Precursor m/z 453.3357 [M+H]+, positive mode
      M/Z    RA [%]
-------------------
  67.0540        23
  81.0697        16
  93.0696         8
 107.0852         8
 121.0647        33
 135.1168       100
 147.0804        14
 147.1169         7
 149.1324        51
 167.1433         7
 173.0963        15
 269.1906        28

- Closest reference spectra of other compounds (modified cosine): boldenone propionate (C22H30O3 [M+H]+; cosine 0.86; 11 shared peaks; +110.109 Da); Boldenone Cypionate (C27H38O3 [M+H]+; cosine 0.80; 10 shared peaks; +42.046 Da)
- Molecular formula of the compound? C30H44O3
- Assigned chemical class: Steroids and steroid derivatives / Steroid esters
- Which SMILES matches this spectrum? C=CCCCCCCCCC(=O)OC1CCC2C3CCC4=CC(=O)C=CC4(C)C3CCC12C
- What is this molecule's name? Boldenone undecylenate
- Instrument: Orbitrap ID-X
- Collision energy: NCE 20%
